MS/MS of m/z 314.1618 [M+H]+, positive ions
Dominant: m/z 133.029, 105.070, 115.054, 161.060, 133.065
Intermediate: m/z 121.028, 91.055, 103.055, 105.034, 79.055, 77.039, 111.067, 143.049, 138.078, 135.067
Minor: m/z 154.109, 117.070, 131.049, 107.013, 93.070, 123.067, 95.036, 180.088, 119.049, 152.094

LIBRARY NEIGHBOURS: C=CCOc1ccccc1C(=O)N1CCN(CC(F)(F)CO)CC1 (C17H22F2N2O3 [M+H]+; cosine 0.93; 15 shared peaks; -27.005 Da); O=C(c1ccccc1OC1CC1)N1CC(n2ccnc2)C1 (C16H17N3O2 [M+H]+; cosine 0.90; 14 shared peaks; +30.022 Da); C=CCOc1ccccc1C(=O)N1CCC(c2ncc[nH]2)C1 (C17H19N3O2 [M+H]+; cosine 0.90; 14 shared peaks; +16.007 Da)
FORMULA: C16H19N5O2
SMILES: C=CCOc1ccccc1C(=O)N1CCN(c2nc[nH]n2)CC1
INSTRUMENT: Bruker timsTOF Pro 2
COLLISION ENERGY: 40 eV
CCS: 174.1
